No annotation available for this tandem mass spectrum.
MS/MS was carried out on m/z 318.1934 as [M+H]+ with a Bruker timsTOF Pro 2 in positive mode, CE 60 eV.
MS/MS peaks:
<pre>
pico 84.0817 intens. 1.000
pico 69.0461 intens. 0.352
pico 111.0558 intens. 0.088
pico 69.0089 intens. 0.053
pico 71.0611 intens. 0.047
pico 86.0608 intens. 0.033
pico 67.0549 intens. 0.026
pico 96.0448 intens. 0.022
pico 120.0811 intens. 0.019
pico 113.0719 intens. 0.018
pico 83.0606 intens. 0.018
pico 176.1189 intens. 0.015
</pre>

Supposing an [M+H]+ ion, M works out to 318.1934 - 1.0073 = 317.1861 Da.
10 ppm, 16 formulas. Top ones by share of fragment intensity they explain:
C13H24FN5O3 -0.6 ppm, 100%
C14H28N3O3P -2.2 ppm, 99%
C15H28ClN3O2 -2.8 ppm, 98%
C16H23N5O2 +3.0 ppm, 100%
C13H27N5O2S -7.6 ppm, 99%
Tie-break: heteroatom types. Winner C16H23N5O2 (+3.0 ppm, RDBE 8); runner-up C13H24FN5O3 needs more element kinds.
What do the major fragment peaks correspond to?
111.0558 C5H7N2O+, loss of C11H17N3O
86.0608 C4H8NO+, loss of C12H16N4O
84.0817 C5H10N+, loss of C11H14N4O2
71.0611 C3H7N2+, loss of C13H17N3O2
69.0461 C3H5N2+, loss of C13H19N3O2
69.0089 C2HN2O+, loss of C14H23N3O
These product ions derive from CCc1noc(CCCC(=O)NC2CCCC2n2ccnc2)n1, molecular formula C16H23N5O2.
Can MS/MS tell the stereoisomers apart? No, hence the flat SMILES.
